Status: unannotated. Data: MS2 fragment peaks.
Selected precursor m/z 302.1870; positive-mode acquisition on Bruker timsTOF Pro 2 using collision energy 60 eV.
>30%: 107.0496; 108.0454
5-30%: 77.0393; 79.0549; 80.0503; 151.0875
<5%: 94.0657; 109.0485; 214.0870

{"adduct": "[M+H]+", "formula": "C17H23N3O2", "smiles": "CN(C)CCN(Cc1cccc(O)c1)C(=O)c1ccn(C)c1"}
